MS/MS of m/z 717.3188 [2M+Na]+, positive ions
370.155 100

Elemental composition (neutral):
C18H22FN3O3
Which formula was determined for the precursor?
C36H44F2N6NaO6+
MS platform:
Bruker timsTOF Pro 2
CE:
40 eV
Collision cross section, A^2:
266.5
